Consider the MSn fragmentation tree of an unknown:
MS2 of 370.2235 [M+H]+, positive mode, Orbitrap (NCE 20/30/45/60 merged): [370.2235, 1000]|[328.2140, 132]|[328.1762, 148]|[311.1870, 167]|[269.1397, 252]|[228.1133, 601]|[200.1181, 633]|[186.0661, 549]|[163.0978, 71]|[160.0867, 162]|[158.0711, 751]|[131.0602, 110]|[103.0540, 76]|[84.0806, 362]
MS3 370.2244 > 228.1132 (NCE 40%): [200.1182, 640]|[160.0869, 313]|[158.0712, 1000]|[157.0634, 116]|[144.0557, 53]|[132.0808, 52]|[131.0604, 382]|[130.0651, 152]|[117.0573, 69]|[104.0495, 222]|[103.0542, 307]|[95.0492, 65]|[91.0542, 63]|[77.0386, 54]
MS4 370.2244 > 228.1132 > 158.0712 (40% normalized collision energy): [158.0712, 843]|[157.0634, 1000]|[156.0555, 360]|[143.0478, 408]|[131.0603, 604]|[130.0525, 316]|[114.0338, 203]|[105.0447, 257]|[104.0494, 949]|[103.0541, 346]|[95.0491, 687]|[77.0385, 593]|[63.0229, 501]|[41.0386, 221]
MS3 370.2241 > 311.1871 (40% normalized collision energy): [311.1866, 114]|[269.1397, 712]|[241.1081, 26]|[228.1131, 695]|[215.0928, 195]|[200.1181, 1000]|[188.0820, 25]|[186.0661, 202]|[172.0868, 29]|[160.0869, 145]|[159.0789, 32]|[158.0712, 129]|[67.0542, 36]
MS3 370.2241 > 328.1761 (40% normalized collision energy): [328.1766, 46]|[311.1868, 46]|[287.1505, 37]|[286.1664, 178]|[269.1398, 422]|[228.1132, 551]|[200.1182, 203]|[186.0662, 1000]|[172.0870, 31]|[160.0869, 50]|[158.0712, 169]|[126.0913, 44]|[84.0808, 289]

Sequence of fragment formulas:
C20H28N5O2+ -(C7H14N2O)-> C13H14N3O+ -(C4H6O)-> C9H8N3+
C20H28N5O2+ -(C2H5NO)-> C18H23N4O+
C20H28N5O2+ -(C3H6)-> C17H22N5O2+
Provide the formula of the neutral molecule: C20H27N5O2
What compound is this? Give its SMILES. CC(=O)NC1CCCN(C(=O)c2cc(C3CC3)nc3c2cnn3C(C)C)C1
